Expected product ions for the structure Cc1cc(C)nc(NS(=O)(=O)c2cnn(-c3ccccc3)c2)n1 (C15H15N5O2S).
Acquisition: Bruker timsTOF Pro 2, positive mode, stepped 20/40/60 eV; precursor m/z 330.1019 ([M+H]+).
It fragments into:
intense, > 30 % at m/z 145.0768 [C9H9N2+], 186.0338, 330.1024 [C15H16N5O2S+].
moderate, 5–30 % at m/z 77.0395 [C6H5+], 95.0611 [C5H7N2+], 96.0687, 104.0501, 115.0550, 122.0720 [C6H8N3+], 123.0794, 207.0232 [C9H7N2O2S+].
faint, ≤ 5 % at m/z 89.0393.
CCS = 180.2
